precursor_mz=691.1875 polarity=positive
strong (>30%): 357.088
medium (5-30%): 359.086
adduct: [2M+Na]+
neutral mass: 334.0987
formula: C16H18N2O4S
precursor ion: C32H36N4NaO8S2+
instrument: Bruker timsTOF Pro 2
collision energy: 40 eV
ccs: 250.5
